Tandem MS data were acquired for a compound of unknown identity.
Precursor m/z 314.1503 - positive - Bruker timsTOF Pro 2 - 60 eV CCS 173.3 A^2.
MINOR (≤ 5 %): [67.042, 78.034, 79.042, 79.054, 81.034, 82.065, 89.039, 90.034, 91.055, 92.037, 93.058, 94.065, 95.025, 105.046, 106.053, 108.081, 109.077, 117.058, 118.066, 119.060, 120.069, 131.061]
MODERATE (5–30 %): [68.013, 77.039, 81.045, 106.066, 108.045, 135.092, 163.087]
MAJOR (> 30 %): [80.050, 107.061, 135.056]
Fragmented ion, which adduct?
[M+H]+
List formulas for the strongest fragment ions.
135.092 C8H11N2+, 135.056 C7H7N2O+, 108.045 C6H6NO+, 107.061 C6H7N2+, 80.050 C5H6N+
Deduce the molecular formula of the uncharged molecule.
C17H19N3O3
Number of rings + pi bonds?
10
Which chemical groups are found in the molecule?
carboxylic acid; amide; benzene ring; pyrazole
Molecular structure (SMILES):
CCn1cc(C(=O)Nc2ccc(CC(=O)O)cc2)c(C2CC2)n1
Can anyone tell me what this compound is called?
2-[4-(3-cyclopropyl-1-ethyl-1H-pyrazole-4-amido)phenyl]acetic acid
